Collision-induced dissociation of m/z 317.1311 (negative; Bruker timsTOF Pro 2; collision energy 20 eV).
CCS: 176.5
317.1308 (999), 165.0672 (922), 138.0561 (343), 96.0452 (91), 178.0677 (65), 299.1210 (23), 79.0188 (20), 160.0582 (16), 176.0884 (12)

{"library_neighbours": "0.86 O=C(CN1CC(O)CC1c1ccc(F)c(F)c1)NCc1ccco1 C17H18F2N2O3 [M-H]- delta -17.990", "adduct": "[M-H]-", "candidate_formulas": "C17H19FN2O3 (+1.3 ppm), C9H23FN4O5S (+3.3 ppm), C11H21F3N2O5 (-5.9 ppm), C8H24FN6O2PS (-6.1 ppm), C10H24FN2O6P (+8.7 ppm); 45 CHNOPSFCl formulas within 10 ppm", "formula": "C17H19FN2O3", "fragments": "165.0672 C8H9N2O2-, 138.0561 C7H8NO2-, 96.0452 C5H6NO-", "groups": "amide, alcohol, tertiary amine, benzene ring, pyrrolidine, furan, aryl fluoride", "smiles": "O=C(CN1CC(O)CC1c1cccc(F)c1)NCc1ccco1"}
